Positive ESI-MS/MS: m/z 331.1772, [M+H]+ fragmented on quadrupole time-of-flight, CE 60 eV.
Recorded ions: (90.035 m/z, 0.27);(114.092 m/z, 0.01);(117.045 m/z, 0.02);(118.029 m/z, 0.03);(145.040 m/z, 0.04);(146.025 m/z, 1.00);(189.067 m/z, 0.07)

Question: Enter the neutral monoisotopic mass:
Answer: 330.1692
Question: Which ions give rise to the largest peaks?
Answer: 189.067 C10H9N2O2+, 145.040 C8H5N2O+
Question: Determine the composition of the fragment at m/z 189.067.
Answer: C10H9N2O2+
Question: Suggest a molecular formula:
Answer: C17H22N4O3
Question: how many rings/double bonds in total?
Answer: 9
Question: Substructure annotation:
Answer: amide; alcohol; benzene ring; pyrrolidine; pyrimidine
Question: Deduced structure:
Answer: CN(C)C(=O)C1CCN(c2nc3ccccc3c(=O)n2CCO)C1
Question: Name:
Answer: 1-[3-(2-hydroxyethyl)-4-oxo-3,4-dihydroquinazolin-2-yl]-N,N-dimethylpyrrolidine-3-carboxamide
